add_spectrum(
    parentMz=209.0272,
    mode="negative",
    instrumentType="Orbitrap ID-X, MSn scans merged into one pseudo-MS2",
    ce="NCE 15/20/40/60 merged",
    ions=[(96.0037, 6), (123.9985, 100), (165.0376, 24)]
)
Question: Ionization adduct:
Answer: [M-H]-
Question: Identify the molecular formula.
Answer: C10H10O3S
Question: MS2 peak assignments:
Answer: 165.0376 C9H9OS-; 123.9985 C6H4OS-; 96.0037 C5H4S-
Question: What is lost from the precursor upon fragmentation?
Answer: CO2 (carbon dioxide) to 165.0376
Question: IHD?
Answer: 6
Question: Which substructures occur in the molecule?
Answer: carboxylic acid; thioether; benzene ring
Question: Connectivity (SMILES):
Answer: O=C(O)CC1CSc2ccccc2O1
